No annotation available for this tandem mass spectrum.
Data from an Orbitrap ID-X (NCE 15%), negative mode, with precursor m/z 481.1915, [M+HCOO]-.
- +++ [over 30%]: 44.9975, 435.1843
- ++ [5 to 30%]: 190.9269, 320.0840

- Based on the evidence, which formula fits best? C24H28N4O2S
- What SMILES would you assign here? Cc1ccc(CNC(=O)c2ccc(-n3ccnc3SCC(=O)NC(C)(C)C)cc2)cc1
